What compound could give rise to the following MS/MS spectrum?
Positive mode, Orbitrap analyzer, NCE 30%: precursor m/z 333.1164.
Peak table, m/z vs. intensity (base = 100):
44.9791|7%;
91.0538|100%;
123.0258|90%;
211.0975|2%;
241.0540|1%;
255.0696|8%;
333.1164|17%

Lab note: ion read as [M+H]+, so M = 333.1164 - 1.0073 = 332.1091 Da.
With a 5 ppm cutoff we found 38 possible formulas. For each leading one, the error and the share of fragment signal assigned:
C9H14F2N10S -0.1 ppm, 100%
C15H21FO5S -0.8 ppm, 100%
C11H17F5N4S -0.9 ppm, 100%
C19H16N4S -1.3 ppm, 100%
Rather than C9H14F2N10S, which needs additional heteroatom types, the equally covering C19H16N4S is selected (-1.3 ppm, RDBE 14).
Interpretation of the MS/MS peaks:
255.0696 C13H11N4S+, loss of benzene (C6H6)
91.0538 C7H7+, loss of C12H10N4S; benzyl/tropylium
Fragmentation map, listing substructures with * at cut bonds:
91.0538 *Cc1ccccc1
The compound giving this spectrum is 5-benzyl-1-methyl-3-phenyl-1,5-dihydro-4H-pyrazolo[3,4-d]pyridazine-4-thione, C19H16N4S, SMILES Cn1nc(-c2ccccc2)c2c(=S)n(Cc3ccccc3)ncc21.
